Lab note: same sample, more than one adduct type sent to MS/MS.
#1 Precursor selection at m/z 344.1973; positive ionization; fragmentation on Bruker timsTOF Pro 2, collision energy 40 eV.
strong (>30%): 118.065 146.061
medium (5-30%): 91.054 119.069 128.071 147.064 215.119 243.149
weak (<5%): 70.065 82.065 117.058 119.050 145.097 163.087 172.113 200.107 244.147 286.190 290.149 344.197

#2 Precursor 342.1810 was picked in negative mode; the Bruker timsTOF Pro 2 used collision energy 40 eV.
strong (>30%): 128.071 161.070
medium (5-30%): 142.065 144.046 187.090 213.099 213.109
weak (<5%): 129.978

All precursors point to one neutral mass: 343.1900 from 344.1973 as [M+H]+, 343.1883 from 342.1810 as [M-H]-.
FORMULA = C19H25N3O3
FRAGMENTS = from the [M-H]- precursor, 161.070 C9H9N2O-; 144.046 C9H6NO-; 128.071 C6H10NO2-
SMILES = c1cncc(C2CC2C(=O)NC2CC(N(CC(=O)O)CC3CC3)C2)c1
